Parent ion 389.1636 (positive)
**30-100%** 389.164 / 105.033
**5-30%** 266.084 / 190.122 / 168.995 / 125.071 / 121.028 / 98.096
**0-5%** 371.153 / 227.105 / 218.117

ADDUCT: [M+H]+
CANDIDATE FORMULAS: C17H26F2N4S2 (-1.0 ppm), C19H24N4O3S (-1.5 ppm), C12H27ClFN6O3P (+2.2 ppm); 56 CHNOPSFCl formulas within 5 ppm
FORMULA: C19H24N4O3S
RDBE: 10
GROUPS: amide, sulfonamide, benzene ring, pyrimidine
SMILES: Cc1cc(C)nc(NC(=O)c2cccc(S(=O)(=O)N3CCCCCC3)c2)n1
NAME: 3-(azepan-1-ylsulfonyl)-N-(4,6-dimethylpyrimidin-2-yl)benzamide
INSTRUMENT: Orbitrap ID-X
COLLISION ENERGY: stepped or merged NCE 20/45/60
